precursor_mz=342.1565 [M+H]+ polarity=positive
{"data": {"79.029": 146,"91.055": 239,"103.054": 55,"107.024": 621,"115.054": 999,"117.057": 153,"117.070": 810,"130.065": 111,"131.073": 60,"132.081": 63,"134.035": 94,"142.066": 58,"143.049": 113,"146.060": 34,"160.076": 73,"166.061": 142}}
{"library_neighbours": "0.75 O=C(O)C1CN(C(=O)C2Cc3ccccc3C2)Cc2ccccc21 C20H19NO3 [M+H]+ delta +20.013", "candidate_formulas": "C17H19N5O3 (+1.3 ppm), C11H25Cl2N7O (-1.6 ppm), C13H27NO7S (-4.7 ppm), C17H24FNO3S (+9.2 ppm); 44 CHNOPSFCl formulas within 10 ppm", "formula": "C17H19N5O3", "precursor_ion": "C17H20N5O3+", "smiles": "COCc1cc(NC(=O)N2CCc3c(cccc3C(N)=O)C2)ncn1", "name": "N2-[6-(methoxymethyl)pyrimidin-4-yl]-1,2,3,4-tetrahydroisoquinoline-2,5-dicarboxamide", "instrument": "Bruker timsTOF Pro 2", "collision_energy": "60 eV", "ccs": "188.1"}
